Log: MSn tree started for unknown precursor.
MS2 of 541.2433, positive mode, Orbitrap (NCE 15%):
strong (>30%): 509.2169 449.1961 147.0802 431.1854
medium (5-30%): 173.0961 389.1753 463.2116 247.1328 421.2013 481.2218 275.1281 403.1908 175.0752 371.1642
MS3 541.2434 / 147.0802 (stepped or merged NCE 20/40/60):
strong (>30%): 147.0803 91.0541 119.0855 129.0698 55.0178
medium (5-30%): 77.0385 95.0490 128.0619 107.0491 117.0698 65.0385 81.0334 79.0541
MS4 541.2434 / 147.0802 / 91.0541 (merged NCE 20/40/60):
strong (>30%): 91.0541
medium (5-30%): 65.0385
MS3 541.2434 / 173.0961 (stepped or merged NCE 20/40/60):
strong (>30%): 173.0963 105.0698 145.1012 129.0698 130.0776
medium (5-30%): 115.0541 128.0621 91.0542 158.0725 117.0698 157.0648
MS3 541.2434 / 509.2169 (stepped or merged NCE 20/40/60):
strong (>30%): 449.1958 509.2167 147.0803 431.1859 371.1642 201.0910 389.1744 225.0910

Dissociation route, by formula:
C30H37O9+, minus C20H26O8 gives C10H11O+, minus C3H4O gives C7H7+
C30H37O9+, minus C18H24O8 gives C12H13O+
C30H37O9+, minus CH4O gives C29H33O8+
1. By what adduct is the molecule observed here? [M+H]+
2. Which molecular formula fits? C30H36O9
3. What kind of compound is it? Prenol lipids / Triterpenoids
4. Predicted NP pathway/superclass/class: Terpenoids > Triterpenoids > Limonoids
5. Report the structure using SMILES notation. COC(=O)CC1C2(C)C3=C(C)C(c4ccoc4)CC3OC2C(OC(C)=O)C2C(C)(C(=O)OC)C=CC(=O)C21C
6. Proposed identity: Nimbin
7. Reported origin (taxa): Azadirachta indica
